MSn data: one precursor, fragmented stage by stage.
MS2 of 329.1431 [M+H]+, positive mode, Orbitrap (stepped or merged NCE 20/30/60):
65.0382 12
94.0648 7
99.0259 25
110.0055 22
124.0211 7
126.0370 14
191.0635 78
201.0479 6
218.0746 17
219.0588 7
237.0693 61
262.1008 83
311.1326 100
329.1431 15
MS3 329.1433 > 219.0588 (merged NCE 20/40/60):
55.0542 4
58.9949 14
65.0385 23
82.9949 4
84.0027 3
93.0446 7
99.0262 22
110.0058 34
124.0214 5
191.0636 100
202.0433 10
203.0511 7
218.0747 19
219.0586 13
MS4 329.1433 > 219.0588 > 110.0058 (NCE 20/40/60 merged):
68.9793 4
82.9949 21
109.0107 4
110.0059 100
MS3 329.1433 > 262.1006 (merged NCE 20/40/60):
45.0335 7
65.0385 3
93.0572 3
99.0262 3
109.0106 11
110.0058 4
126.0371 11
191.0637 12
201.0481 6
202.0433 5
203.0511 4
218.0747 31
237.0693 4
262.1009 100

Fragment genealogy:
C17H21N4OS+ -(C6H10N2)-> C11H11N2OS+
C17H21N4OS+ -(C4H5N)-> C13H16N3OS+
1. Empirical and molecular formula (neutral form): C17H20N4OS
2. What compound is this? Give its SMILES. CC(C)c1sc(-n2cccc2)nc1C(=O)NCCn1cccc1
